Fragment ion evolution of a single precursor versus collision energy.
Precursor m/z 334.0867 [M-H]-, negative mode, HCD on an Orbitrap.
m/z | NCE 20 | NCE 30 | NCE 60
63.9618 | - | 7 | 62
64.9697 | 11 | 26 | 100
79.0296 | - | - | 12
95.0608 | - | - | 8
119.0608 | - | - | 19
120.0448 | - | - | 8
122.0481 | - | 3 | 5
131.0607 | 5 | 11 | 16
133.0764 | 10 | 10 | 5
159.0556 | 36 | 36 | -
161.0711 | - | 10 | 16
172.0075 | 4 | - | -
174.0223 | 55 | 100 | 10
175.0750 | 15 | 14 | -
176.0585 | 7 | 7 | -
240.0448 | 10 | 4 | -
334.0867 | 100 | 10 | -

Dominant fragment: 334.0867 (C15H16N3O4S-) at low energy, 64.9697 (HO2S-) at high energy.
Q: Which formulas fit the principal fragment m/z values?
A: 240.0448 C9H10N3O3S-, 174.0223 C6H8NO3S-, 161.0711 C9H9N2O-, 159.0556 C9H7N2O-, 133.0764 C8H9N2-, 131.0607 C8H7N2-, 119.0608 C7H7N2-, 79.0296 C4H3N2-
Q: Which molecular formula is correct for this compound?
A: C15H17N3O4S
Q: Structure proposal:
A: Cc1ccc(CNS(=O)(=O)c2ccc(-c3n[nH]c(C)c3C)o2)o1
Q: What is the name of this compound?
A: 5-(3,4-DIMETHYL-1H-PYRAZOL-5-YL)-N-[(5-METHYLFURAN-2-YL)METHYL]FURAN-2-SULFONAMIDE
